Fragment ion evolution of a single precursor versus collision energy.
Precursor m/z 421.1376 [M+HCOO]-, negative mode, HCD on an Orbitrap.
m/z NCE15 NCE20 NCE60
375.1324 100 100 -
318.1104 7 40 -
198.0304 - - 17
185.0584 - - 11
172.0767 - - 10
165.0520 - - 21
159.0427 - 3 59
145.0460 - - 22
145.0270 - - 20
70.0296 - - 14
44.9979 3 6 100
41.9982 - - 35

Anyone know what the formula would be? C20H19F3N2O2. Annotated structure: CNC(=O)C(NC(=O)C1CC1c1ccc(C(F)(F)F)cc1)c1ccccc1.
